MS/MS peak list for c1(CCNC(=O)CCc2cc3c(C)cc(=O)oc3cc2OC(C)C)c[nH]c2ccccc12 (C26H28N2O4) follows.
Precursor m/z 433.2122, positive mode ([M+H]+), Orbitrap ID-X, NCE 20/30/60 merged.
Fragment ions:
(117.070,41) "C9H9+"|(143.073,28) "C10H9N+"|(144.081,999) "C10H10N+"|(161.060,47) "C10H9O2+"|
(161.107,170) "C10H13N2+"|(186.128,91)|(189.055,234) "C11H9O3+"|(203.070,141) "C12H11O3+"|
(231.065,658) "C13H11O4+"|(391.166,113) "C23H23N2O4+"|(433.213,35) "C26H29N2O4+"
